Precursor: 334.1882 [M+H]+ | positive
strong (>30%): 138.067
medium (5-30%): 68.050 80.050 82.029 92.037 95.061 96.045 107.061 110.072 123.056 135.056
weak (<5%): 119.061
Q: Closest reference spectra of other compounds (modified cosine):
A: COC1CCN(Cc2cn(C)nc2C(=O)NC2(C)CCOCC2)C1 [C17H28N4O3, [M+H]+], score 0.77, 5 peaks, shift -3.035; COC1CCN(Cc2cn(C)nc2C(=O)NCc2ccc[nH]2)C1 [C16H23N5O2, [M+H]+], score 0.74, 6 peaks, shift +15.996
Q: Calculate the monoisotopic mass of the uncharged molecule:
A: 333.1801
Q: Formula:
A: C16H23N5O3
Q: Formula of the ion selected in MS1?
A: C16H24N5O3+
Q: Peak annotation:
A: 138.067 C6H8N3O+, 123.056 C6H7N2O+, 110.072 C5H8N3+, 95.061 C5H7N2+, 68.050 C4H6N+
Q: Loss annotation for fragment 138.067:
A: C10H16N2O2
Q: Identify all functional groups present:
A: amide; methoxy; tertiary amine; pyrrolidine; pyrazole
Q: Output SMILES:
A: COC1CCN(Cc2cn(C)nc2C(=O)NCc2conc2C)C1
Q: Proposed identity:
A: 4-[(3-methoxypyrrolidin-1-yl)methyl]-1-methyl-N-[(3-methyl-1,2-oxazol-4-yl)methyl]-1H-pyrazole-3-carboxamide
Q: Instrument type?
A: Bruker timsTOF Pro 2
Q: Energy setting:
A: 60 eV
Q: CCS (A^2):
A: 183.2
